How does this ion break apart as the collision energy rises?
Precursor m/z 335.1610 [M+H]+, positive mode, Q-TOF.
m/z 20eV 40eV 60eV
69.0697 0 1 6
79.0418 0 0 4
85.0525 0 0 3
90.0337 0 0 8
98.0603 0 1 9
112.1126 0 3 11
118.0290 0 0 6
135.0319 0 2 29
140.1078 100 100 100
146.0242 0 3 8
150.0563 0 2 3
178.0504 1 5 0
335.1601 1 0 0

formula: C17H22N2O5
smiles: COC(=O)Nc1cccc(C(=O)OCCN2CCCCCC2=O)c1
